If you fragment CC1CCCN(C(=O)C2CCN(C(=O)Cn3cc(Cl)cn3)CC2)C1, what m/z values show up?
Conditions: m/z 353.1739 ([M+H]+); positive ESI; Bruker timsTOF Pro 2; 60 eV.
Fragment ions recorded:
* [115.0063, 100.0]
* [100.1126, 24.3]
* [96.0813, 12.0]
* [82.0655, 10.2]
* [87.9953, 8.6]
* [84.0812, 8.2]
* [112.0763, 4.9]
* [194.1543, 4.6]
* [79.0299, 3.9]
* [83.0860, 3.3]
* [94.0656, 3.1]
* [126.0918, 2.5]
* [80.0499, 2.2]
